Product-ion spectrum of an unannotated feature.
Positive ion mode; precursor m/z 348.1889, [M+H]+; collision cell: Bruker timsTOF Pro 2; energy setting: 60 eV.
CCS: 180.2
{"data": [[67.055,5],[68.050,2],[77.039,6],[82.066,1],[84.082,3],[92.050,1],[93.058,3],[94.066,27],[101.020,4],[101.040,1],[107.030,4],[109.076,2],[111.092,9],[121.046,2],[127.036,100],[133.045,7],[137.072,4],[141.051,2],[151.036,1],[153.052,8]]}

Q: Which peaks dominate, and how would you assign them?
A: 153.052 C9H7F2+; 137.072 C7H9N2O+; 127.036 C7H5F2+; 111.092 C6H11N2+; 67.055 C5H7+
Q: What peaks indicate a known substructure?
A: 84.082 = tetrahydropyridinium (piperidine type)
Q: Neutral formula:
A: C19H23F2N3O
Q: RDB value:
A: 9
Q: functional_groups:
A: nitrile; urea; benzene ring; piperidine; aryl fluoride
Q: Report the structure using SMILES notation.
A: N#CC1CCN(C(=O)NCC2(c3c(F)cccc3F)CCCC2)CC1
